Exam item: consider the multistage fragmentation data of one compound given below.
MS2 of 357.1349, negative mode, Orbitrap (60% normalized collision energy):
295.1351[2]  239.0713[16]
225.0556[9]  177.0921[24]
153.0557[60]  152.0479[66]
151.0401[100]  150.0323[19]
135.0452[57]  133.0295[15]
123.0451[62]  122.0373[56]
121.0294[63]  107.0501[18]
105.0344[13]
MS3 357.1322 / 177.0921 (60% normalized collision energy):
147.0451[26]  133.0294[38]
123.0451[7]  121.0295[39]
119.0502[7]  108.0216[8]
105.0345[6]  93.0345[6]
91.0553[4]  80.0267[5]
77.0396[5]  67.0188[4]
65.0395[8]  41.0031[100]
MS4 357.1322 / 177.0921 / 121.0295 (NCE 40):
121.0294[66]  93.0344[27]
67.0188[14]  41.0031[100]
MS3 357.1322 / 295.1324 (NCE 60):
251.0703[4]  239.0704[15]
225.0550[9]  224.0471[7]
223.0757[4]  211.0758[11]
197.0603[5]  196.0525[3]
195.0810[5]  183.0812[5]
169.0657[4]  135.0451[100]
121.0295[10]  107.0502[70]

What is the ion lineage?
C20H21O6-, minus C9H8O4 gives C11H13O2-, minus C4H8 gives C7H5O2-
C20H21O6-, minus CH2O3 gives C19H19O3-
Q: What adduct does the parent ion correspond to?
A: [M-H]-
Q: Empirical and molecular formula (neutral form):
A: C20H22O6
Q: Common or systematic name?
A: 2-Hydroxy-6-[2-hydroxy-6-(hydroxymethyl)-4-methyl-phenoxy]-3-(3-methylbut-2-enyl)benzoic acid
Q: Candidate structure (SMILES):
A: CC(C)=CCc1ccc(Oc2c(O)cc(C)cc2CO)c(C(=O)O)c1O
